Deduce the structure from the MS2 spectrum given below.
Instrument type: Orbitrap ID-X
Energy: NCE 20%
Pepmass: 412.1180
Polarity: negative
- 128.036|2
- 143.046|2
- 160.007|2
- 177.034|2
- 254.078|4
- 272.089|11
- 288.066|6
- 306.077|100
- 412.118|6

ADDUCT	[M-H]-
NEUTRAL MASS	413.1257
FORMULA	C17H23N3O7S
RDBE	8
CLASS	Organic acids and derivatives / Carboxylic acids and derivatives
SMILES	N(C(=O)CCC(N)C(=O)O)C(CSCc1ccc(O)cc1)C(=O)NCC(=O)O
NAME	S-(4-Hydroxybenzyl)glutathione
REPORTED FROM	Gastrodia elata
